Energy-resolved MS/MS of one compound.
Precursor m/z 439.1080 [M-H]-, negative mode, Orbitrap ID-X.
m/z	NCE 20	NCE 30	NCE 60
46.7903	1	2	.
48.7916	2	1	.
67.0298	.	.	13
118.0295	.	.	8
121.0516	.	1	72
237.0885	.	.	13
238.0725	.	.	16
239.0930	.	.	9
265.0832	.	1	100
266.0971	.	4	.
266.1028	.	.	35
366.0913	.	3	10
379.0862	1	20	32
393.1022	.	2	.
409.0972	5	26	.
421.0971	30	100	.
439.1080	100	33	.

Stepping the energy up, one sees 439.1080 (C21H17ClFN6O2-) lose its lead to 265.0832 (C13H9N6O-).
formula	C21H18ClFN6O2
class	Organoheterocyclic compounds > Diazines > Pyrimidines and pyrimidine derivatives
smiles	Cn1nccc1Nc1nccc(-c2ccn(C(CO)c3ccc(Cl)c(F)c3)c(=O)c2)n1
name	Ravoxertinib
